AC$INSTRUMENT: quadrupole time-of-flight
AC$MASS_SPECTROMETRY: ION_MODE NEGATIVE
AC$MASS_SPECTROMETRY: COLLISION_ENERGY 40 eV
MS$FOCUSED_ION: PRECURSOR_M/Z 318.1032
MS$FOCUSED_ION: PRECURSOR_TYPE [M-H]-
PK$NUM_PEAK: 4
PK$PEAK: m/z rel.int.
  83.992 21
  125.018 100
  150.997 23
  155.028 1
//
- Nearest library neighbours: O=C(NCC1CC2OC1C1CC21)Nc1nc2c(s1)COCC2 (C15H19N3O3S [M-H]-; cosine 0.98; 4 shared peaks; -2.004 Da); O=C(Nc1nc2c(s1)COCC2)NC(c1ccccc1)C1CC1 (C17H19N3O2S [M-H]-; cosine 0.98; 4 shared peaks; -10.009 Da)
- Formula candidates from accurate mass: C14H17N5O2S (+0.6 ppm), C14H14F5N3 (-1.0 ppm), C10H20ClF2N3O4 (-1.8 ppm), C9H18ClN9S (+3.2 ppm), C13H21NO6S (+4.8 ppm); 52 CHNOPSFCl formulas within 10 ppm
- Formula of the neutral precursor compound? C14H17N5O2S
- Fragmentation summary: 150.997 C6H3N2OS-; 125.018 C5H5N2S-; 83.992 C3H2NS-
- Annotated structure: O=C(Nc1nc2c(s1)COCC2)NC1CCc2[nH]ncc2C1
